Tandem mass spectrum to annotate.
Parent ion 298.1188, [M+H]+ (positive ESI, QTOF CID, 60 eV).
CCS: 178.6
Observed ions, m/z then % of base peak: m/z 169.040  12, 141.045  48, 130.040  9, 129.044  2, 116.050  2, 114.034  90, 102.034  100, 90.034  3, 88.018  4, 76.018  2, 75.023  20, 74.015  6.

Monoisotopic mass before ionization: 297.1113
Formula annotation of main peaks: 141.045 C9H5N2+; 114.034 C8H4N+; 102.034 C7H4N+
Assignment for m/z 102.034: C7H4N+
Anyone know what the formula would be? C16H15N3O3
What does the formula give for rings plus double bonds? 11
Annotated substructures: amide, alcohol, nitrile, benzene ring
Identify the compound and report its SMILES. CN(C(=O)c1cc(-c2cccc(C#N)c2)no1)C1CC(O)C1
Give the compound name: 3-(3-cyanophenyl)-N-(3-hydroxycyclobutyl)-N-methyl-1,2-oxazole-5-carboxamide
